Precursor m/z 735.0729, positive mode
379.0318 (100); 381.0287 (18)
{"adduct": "[2M+Na]+", "formula": "C15H17ClN2O2S2", "instrument": "Bruker timsTOF Pro 2", "collision_energy": "20/40/60 eV combined", "ccs": "270.3"}
